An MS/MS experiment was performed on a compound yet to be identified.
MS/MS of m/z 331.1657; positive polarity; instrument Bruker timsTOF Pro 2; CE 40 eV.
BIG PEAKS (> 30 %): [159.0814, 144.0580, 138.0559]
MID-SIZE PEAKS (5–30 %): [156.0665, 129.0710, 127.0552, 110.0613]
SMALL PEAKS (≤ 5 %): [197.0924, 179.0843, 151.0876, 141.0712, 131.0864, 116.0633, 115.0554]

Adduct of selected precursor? [M+H]+. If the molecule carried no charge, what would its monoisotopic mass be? 330.1580. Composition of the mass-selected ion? C18H23N2O4+. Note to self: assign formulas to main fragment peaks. 159.0814 C11H11O+; 144.0580 C10H8O+; 138.0559 C7H8NO2+. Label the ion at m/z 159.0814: C11H11O+. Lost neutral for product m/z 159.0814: C7H12N2O3. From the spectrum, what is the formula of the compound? C18H22N2O4. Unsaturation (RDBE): 9. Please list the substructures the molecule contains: amide; alcohol; methoxy; benzene ring; pyrrolidine. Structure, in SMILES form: CCCc1nc(C(=O)N2CC(O)CC2c2cccc(OC)c2)co1. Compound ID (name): 5-(3-methoxyphenyl)-1-(2-propyl-1,3-oxazole-4-carbonyl)pyrrolidin-3-ol.
